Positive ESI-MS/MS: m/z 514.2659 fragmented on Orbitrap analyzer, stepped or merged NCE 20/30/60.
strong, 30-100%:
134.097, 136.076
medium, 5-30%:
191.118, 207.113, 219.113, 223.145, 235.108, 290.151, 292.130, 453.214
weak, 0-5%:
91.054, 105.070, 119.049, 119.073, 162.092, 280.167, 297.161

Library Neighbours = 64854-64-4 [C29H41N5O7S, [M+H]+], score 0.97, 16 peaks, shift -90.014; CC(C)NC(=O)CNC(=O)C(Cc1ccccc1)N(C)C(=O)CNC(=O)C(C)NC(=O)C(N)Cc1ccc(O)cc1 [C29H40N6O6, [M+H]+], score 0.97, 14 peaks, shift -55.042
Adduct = [M+H]+
Formula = C26H35N5O6
Class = Carboxylic acids and derivatives / Amino acids, peptides, and analogues
Groups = amide, phenol, alcohol, primary amine, benzene ring
Smiles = CC(NC(=O)C(N)Cc1ccc(O)cc1)C(=O)NCC(=O)N(C)C(Cc1ccccc1)C(=O)NCCO
Name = DAMGO
